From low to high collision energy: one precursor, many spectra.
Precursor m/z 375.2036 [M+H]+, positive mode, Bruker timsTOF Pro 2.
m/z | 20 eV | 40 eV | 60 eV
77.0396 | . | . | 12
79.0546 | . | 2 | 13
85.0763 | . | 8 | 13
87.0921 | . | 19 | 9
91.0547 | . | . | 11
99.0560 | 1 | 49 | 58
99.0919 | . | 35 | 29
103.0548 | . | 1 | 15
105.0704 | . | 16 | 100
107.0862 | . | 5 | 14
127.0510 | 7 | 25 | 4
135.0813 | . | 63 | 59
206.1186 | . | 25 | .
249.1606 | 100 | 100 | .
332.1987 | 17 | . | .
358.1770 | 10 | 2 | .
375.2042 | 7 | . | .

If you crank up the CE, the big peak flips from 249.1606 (C14H21N2O2+) to 105.0704 (C8H9+).
Question: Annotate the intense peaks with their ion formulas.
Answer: 332.1987 C18H26N3O3+; 249.1606 C14H21N2O2+; 206.1186 C12H16NO2+; 135.0813 C9H11O+; 127.0510 C5H7N2O2+; 107.0862 C8H11+; 105.0704 C8H9+; 103.0548 C8H7+
Question: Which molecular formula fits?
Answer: C19H26N4O4
Question: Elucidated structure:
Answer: Cc1cc(C)cc(OCC(=O)N2CCN(C(=O)C3(NC(N)=O)CC3)CC2)c1
